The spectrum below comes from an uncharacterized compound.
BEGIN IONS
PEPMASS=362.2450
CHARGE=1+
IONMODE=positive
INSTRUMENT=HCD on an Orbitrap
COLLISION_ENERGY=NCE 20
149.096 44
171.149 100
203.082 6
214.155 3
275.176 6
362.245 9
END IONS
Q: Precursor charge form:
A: [M+H]+
Q: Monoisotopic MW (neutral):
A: 361.2365
Q: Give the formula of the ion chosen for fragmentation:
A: C20H32N3O3+
Q: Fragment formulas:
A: 275.176 C16H23N2O2+, 203.082 C11H11N2O2+, 171.149 C9H19N2O+, 149.096 C10H13O+
Q: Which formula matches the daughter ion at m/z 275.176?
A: C16H23N2O2+
Q: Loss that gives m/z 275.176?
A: C4H9NO
Q: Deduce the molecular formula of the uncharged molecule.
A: C20H31N3O3
Q: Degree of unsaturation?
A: 7
Q: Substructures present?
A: methoxy, tertiary amine, urea, benzene ring, piperazine
Q: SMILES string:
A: COc1ccc(C)cc1C(C)NC(=O)N1CCN(C2CCOCC2)CC1
